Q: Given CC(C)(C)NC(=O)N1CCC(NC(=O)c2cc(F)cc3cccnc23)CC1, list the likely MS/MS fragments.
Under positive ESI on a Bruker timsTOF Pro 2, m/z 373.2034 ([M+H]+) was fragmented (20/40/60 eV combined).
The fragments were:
[
84.0817(23.5)
126.0346(2.2)
146.0407(17.9)
173.0516(100.0)
174.0357(68.1)
175.0676(2.6)
191.0622(15.1)
256.1250(10.5)
274.1355(54.6)
300.1151(8.0)
317.1413(41.9)
373.2038(37.5)
]
Ion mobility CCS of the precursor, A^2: 187.2
